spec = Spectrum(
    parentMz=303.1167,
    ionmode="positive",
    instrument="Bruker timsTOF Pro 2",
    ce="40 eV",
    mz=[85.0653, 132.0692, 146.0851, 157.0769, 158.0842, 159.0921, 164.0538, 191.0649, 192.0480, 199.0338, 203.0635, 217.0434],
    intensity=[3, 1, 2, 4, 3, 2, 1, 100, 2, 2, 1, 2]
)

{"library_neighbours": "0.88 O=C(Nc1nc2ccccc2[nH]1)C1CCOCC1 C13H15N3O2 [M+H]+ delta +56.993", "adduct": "[M+H]+", "formula": "C16H18N2O2S", "groups": "amide, pyridine, thiophene", "smiles": "Cc1cc(-c2ncccc2NC(=O)C2CCOCC2)cs1", "name": "N-[2-(5-methylthiophen-3-yl)pyridin-3-yl]oxane-4-carboxamide"}
